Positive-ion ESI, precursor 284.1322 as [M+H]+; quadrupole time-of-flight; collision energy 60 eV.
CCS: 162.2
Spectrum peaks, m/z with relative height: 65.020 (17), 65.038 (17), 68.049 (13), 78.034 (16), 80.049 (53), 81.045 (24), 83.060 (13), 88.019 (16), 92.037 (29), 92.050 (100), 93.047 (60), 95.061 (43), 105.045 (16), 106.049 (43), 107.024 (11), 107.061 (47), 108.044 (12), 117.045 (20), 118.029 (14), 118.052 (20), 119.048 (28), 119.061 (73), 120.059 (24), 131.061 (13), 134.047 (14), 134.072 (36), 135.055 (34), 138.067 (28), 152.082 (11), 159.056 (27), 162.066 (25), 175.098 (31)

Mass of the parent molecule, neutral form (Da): 283.1245. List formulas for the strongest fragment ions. 175.098 C9H11N4+, 162.066 C8H8N3O+, 138.067 C6H8N3O+, 135.055 C7H7N2O+, 107.061 C6H7N2+, 95.061 C5H7N2+, 81.045 C4H5N2+, 80.049 C5H6N+. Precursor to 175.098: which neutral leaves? C3H5F2NO. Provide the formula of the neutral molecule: C12H15F2N5O. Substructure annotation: amide; imidazole; pyrazole. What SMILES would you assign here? Cc1nn(C)c(-n2ccnc2C)c1C(=O)NCC(F)F.
